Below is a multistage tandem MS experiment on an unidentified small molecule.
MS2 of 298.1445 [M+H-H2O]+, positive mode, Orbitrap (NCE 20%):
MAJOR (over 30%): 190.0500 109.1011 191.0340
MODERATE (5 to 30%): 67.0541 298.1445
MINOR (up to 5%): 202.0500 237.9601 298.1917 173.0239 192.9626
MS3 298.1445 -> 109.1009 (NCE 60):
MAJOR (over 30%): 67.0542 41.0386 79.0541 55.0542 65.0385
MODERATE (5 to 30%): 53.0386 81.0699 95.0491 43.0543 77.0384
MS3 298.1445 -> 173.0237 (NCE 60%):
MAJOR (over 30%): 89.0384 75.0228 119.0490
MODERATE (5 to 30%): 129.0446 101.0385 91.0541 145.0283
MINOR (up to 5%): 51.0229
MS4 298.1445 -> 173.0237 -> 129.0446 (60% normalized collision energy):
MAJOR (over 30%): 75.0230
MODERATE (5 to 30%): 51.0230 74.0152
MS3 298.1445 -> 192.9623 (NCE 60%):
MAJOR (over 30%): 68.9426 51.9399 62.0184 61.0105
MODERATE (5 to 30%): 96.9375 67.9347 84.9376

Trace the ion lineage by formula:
C18H20NO3+ -(C10H7NO3)-> C8H13+
C18H20NO3+ -(C8H15N)-> C10H5O3+
{"formula": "C18H21NO4", "smiles": "O=C(NCC1(O)CCCCCC1)c1cc2ccccc2oc1=O"}
